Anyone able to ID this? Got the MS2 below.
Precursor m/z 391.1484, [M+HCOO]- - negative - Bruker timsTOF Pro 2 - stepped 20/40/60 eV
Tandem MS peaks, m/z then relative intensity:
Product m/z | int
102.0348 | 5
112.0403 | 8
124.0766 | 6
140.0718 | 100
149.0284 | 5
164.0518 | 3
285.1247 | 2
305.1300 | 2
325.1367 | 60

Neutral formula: C16H21F3N2O3
Identify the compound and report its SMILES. N(CCC1(O)CCC1)C(=O)NC(c1ccc(OC)cc1)C(F)(F)F
